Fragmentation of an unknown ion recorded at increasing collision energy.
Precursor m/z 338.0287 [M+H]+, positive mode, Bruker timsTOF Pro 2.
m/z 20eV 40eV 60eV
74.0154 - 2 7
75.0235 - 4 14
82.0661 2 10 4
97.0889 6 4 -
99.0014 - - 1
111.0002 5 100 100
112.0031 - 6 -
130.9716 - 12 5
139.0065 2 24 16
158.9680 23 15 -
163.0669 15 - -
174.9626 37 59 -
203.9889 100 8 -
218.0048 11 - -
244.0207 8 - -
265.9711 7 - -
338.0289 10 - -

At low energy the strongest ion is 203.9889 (C7H7ClNO2S+), but at high energy 111.0002 (C6H4Cl+) outgrows it.
Give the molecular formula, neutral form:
C12H16ClNO4S2
Resolved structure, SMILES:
CC1(C)CS(=O)(=O)CCN1S(=O)(=O)c1ccccc1Cl
